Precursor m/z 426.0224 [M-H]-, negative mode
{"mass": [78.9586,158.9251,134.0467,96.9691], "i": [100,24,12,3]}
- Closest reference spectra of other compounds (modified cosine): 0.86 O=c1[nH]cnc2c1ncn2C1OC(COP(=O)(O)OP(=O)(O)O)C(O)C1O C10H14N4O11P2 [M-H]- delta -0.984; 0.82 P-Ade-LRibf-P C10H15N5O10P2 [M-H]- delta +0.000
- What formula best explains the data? C10H15N5O10P2
- Identify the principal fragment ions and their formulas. 158.9251 HO6P2-; 134.0467 C5H4N5-; 78.9586 O3P-
- State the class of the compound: Purine nucleotides / Purine ribonucleotides
- Compound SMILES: OP(=O)(O)OP(=O)(O)OCC1OC(n2cnc3c(N)ncnc32)C(O)C1O
- Which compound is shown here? Adenosine 5'-diphosphate
- Reported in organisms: Arabidopsis thaliana, Homo sapiens and others
- Instrument: Orbitrap ID-X
- CE: NCE 60%
